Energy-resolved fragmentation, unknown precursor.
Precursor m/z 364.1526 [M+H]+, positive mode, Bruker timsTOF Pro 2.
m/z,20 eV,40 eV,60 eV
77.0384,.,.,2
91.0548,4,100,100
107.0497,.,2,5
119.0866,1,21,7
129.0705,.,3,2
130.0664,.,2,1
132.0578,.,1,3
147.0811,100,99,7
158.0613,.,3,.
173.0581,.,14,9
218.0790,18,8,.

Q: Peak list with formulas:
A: 218.0790 C10H11F3NO+, 173.0581 C9H8F3+
Q: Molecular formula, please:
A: C20H20F3NO2
Q: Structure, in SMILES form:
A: CC1COc2ccccc2C1NC(=O)Cc1cccc(CC(F)(F)F)c1
